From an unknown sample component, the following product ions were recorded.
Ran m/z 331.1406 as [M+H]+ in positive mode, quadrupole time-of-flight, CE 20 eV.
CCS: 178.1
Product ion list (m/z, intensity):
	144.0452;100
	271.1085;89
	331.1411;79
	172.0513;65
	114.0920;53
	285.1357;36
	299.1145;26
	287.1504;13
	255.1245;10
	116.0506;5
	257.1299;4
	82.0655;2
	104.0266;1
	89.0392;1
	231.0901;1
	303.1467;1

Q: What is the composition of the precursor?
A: C16H19N4O4+
Q: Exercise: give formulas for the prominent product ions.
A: 299.1145 C15H15N4O3+; 287.1504 C15H19N4O2+; 285.1357 C15H17N4O2+; 255.1245 C14H15N4O+; 172.0513 C9H6N3O+; 144.0452 C9H6NO+; 116.0506 C8H6N+; 114.0920 C6H12NO+
Q: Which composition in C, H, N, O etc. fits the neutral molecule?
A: C16H18N4O4
Q: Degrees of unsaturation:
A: 10
Q: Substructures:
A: carboxylic acid, amide, methoxy, benzene ring, pyrrolidine
Q: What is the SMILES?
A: COCC1(C(=O)O)CCCN1C(=O)c1ccc(-n2ccnn2)cc1
